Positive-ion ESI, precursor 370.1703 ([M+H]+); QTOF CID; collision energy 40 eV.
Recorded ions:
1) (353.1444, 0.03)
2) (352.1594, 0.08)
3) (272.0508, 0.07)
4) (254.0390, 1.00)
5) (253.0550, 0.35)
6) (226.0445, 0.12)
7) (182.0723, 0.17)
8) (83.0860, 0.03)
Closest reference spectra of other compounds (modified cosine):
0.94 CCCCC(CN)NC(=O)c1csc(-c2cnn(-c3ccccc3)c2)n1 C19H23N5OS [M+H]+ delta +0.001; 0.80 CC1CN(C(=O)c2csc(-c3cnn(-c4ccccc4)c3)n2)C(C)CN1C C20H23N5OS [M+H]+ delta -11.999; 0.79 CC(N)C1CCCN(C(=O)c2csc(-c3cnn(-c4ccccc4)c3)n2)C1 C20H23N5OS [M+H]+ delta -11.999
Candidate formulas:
C19H23N5OS (+1.9 ppm), C18H25ClFN3O2 (+3.0 ppm), C15H31NO5S2 (-3.6 ppm), C16H19N9O2 (-8.5 ppm); 64 CHNOPSFCl formulas within 10 ppm
Give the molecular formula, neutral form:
C19H23N5OS
Title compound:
N-(1-amino-4-methylpentan-2-yl)-2-(1-phenyl-1H-pyrazol-4-yl)-1,3-thiazole-4-carboxamide
Connectivity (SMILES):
CC(C)CC(CN)NC(=O)c1csc(-c2cnn(-c3ccccc3)c2)n1
